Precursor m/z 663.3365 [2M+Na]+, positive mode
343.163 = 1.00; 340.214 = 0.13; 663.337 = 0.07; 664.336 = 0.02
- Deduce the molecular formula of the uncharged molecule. C17H24N2O4
- Determine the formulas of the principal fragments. 343.163 C17H24N2NaO4+
- RDB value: 7
- Instrument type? Bruker timsTOF Pro 2
- CE: 20 eV
- CCS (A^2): 265.7
